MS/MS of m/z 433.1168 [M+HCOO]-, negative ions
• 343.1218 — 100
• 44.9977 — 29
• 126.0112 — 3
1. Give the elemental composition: C20H21ClN2O4
2. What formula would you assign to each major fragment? 343.1218 C19H20ClN2O2-, 44.9977 CHO2-
3. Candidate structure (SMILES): CCOc1ccc(CC(=O)NCC2CN(c3ccc(Cl)cc3)C(=O)O2)cc1
4. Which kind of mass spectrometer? Orbitrap ID-X
5. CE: 20% (normalized)
